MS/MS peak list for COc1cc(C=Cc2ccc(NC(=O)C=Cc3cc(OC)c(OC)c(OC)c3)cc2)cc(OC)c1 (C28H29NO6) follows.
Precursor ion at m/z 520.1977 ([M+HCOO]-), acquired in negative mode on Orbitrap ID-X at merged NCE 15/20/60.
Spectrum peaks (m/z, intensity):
m/z,intensidade,atribuição
133.0290,2.1,C8H5O2-
148.0162,7.5,
163.0396,5.6,
385.1299,2.1,
400.1182,4.8,
428.1125,9.7,
443.1367,5.5,C26H21NO6-
474.1903,100.0,C28H28NO6-
